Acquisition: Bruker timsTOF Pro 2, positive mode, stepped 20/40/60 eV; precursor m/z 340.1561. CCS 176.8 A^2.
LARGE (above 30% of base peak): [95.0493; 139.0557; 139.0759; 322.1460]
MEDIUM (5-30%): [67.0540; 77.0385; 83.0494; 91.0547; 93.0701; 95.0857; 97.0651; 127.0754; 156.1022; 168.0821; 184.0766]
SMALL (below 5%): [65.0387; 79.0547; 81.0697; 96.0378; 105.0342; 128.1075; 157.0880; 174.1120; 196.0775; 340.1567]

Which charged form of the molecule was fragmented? [M+H]+. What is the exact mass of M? 339.1482. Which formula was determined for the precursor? C17H23FNO5+. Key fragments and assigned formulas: 139.0759 C8H11O2+, 139.0557 C8H8FO+, 95.0493 C6H7O+. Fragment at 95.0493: C6H7O+. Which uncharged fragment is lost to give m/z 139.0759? C9H12FNO3. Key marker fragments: 77.0385 = phenyl. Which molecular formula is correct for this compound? C17H22FNO5. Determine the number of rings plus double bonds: 7. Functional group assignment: carboxylic acid, amide, methoxy, benzene ring, aryl fluoride. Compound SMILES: COc1ccc(CC(=O)NCC(C(=O)O)C2CCOCC2)cc1F.
